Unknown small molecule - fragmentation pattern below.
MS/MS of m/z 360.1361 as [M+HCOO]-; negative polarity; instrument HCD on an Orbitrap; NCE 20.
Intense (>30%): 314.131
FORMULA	C17H18FN3O2
SMILES	NC(=O)C1(NC(=O)c2cnc3ccc(F)cc3c2)CCCCC1
